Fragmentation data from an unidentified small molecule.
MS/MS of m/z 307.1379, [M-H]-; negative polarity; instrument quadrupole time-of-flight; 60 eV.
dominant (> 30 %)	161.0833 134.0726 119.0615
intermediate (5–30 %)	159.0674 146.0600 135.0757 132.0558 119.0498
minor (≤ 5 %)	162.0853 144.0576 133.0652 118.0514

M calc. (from [M-H]-): 307.1379 + 1.0073 = 308.1452 Da
formula_candidates=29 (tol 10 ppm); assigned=C15H18F2N4O; error=+1.0 ppm; rdbe=8
Fragment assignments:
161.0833 C8H9N4-, loss of C7H8F2O
159.0674 C8H7N4-, loss of C7H10F2O
134.0726 C7H8N3-, loss of C8H9F2NO
132.0558 C7H6N3-, loss of C8H11F2NO
So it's Cc1[nH]c2ncnc(NC(=O)C3CCC(F)(F)CC3)c2c1C, which fits C15H18F2N4O.
Similar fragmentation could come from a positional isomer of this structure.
